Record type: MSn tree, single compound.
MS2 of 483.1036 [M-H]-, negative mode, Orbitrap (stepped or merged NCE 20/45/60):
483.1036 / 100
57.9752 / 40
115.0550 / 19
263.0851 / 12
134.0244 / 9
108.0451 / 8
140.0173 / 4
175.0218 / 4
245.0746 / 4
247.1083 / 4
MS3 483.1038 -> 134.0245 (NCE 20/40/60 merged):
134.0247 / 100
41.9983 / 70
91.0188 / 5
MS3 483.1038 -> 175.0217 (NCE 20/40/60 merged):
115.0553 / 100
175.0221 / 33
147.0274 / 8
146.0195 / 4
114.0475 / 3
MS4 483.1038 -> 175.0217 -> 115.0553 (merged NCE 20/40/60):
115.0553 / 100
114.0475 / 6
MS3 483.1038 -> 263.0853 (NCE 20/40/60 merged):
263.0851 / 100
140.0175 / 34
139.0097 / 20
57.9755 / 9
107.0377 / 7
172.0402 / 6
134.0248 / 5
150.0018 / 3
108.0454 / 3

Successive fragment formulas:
C24H23N2O5S2- -(C17H19NO3S2)-> C7H4NO2-
C24H23N2O5S2- -(C11H8O3S)-> C13H15N2O2S-
1. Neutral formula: C24H24N2O5S2
2. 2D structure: Cc1ccc(C=C2SC(=S)N(CCCCCC(=O)Nc3ccc(C(=O)O)c(O)c3)C2=O)cc1
